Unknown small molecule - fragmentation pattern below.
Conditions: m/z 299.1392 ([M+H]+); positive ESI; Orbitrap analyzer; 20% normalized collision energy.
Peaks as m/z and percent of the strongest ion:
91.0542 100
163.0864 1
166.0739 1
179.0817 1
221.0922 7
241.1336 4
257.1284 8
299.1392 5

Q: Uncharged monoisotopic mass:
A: 298.1317
Q: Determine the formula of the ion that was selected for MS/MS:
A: C17H19N2O3+
Q: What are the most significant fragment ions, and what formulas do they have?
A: 257.1284 C15H17N2O2+, 241.1336 C15H17N2O+, 221.0922 C11H13N2O3+, 91.0542 C7H7+
Q: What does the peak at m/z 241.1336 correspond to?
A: C15H17N2O+
Q: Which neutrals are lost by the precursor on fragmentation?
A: C2H2O (ketene) to 257.1284; C6H6 (benzene) to 221.0922
Q: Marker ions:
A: 91.0542 = benzyl/tropylium
Q: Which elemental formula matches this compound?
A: C17H18N2O3
Q: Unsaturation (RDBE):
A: 10
Q: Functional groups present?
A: amide; benzene ring
Q: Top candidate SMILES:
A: CC(=O)Nc1ccc(NC(=O)COCc2ccccc2)cc1
